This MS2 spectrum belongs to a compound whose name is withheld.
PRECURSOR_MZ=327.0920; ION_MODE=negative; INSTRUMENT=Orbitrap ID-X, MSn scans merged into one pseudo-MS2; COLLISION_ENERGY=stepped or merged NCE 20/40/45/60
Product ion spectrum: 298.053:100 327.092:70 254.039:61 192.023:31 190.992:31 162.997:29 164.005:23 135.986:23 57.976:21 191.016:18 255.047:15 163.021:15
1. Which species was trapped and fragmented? [M-H]-
2. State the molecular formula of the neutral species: C16H16N4O2S
3. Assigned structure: CCOc1ccc2nc(NC(=O)c3ncnc(C)c3C)sc2c1
